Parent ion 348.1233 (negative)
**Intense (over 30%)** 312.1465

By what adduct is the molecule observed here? [M+Cl]-. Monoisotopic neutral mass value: 313.1539. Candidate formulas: C16H19N5O2 (+0.1 ppm), C16H27NOS2 (+1.6 ppm), C13H23ClF3N3 (+2.0 ppm), C15H23NO6 (+4.3 ppm); 12 CHNOPSFCl formulas within 5 ppm. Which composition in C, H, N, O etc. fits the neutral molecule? C16H19N5O2. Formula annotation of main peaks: 312.1465 C16H18N5O2-. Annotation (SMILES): c1(NC(=O)c2ccncc2)c(C)nc(N2CCOCC2)nc1C. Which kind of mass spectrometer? Orbitrap ID-X. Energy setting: 20% (normalized).
